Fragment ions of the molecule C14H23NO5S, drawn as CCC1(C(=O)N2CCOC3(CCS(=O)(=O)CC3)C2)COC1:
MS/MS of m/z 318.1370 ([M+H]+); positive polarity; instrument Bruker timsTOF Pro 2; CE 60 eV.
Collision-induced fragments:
mz:70.030; height:14
mz:77.039; height:61
mz:79.055; height:100
mz:80.050; height:9
mz:81.071; height:58
mz:83.050; height:20
mz:94.066; height:17
mz:96.058; height:7
mz:96.082; height:11
mz:98.061; height:6
mz:108.081; height:12
mz:110.098; height:10
mz:112.076; height:5
mz:122.097; height:5
mz:126.091; height:7
mz:150.091; height:8
